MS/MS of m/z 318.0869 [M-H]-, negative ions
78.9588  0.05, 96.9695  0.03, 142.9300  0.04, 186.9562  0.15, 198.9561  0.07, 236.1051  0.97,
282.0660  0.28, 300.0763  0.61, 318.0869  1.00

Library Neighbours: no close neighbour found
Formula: C9H23NO7P2
Class: Organic phosphonic acids and derivatives / Bisphosphonates
Name: Ibandronic Acid
Smiles: CCCCCN(C)CCC(O)(P(=O)(O)O)P(=O)(O)O
Instrument: Orbitrap ID-X
Collision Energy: 20% (normalized)
